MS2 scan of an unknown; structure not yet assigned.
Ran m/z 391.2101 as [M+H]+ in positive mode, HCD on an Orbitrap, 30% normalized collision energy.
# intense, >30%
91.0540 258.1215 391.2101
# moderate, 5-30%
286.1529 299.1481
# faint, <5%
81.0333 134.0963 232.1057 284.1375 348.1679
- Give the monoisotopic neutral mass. 390.2031
- Which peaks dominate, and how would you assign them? 348.1679 C19H21F3N3+, 299.1481 C14H18F3N4+, 286.1529 C14H19F3N3+, 258.1215 C12H15F3N3+, 134.0963 C9H12N+, 91.0540 C7H7+
- What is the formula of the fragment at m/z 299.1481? C14H18F3N4+
- Formula: C21H25F3N4
- Note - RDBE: 10
- Output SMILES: FC(F)(F)c1nc(N2CCN(Cc3ccccc3)CC2)nc2c1CCCCC2
